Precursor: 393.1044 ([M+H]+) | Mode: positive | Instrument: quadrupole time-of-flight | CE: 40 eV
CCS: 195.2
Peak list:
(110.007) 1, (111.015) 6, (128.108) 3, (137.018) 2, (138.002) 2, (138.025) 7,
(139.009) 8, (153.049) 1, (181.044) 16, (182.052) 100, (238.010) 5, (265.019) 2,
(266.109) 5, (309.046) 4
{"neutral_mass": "392.0961", "formula": "C19H21ClN2O3S", "smiles": "O=C(Cc1csc(COc2ccc(Cl)cc2)n1)N1CCOCC1C1CC1", "name": "2-{2-[(4-chlorophenoxy)methyl]-1,3-thiazol-4-yl}-1-(3-cyclopropylmorpholin-4-yl)ethan-1-one"}
